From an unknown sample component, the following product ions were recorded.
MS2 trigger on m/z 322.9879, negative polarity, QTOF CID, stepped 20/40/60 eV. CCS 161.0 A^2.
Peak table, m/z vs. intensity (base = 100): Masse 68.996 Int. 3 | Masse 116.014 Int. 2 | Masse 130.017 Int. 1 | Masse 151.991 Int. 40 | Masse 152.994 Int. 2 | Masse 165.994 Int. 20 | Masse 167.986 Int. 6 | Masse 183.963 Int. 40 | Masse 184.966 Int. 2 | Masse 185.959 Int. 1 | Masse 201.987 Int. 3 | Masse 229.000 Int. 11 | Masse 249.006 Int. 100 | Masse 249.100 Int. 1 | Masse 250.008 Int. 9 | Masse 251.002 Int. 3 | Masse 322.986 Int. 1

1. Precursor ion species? [M-H]-
2. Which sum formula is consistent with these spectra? C11H8ClF3N2O2S
3. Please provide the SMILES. O=C(CSc1nc2cc(Cl)ccc2o1)NCC(F)(F)F
